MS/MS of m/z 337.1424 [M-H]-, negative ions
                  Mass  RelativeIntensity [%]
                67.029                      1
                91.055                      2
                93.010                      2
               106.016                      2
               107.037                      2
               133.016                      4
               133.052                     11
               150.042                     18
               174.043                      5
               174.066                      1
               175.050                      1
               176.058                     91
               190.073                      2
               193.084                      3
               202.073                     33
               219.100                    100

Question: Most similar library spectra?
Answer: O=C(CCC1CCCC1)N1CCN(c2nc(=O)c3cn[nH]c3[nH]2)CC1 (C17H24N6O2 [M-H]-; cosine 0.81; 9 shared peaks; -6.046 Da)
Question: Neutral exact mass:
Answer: 338.1491
Question: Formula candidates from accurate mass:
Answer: C15H27ClO6 (+0.2 ppm), C14H27FN2O2S2 (-0.4 ppm), C17H18N6O2 (+1.6 ppm), C9H19F5N6O2 (+2.1 ppm), C16H31ClOS2 (-2.4 ppm); 56 CHNOPSFCl formulas within 10 ppm
Question: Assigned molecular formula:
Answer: C17H18N6O2
Question: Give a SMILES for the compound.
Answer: O=C(Cc1ccccc1)N1CCN(c2nc(=O)c3cn[nH]c3[nH]2)CC1
Question: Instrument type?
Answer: Bruker timsTOF Pro 2
Question: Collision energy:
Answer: 40 eV
Question: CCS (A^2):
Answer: 189.9
